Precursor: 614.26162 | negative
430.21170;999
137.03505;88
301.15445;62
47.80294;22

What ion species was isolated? [M+HCOO]-. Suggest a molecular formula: C32H35N5O5. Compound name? ML-18. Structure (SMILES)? COc1ccc(C2(CNC(=O)C(Cc3c[nH]c4ccccc34)NC(=O)Nc3ccc([N+](=O)[O-])cc3)CCCCC2)cc1. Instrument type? Orbitrap ID-X. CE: NCE 20.
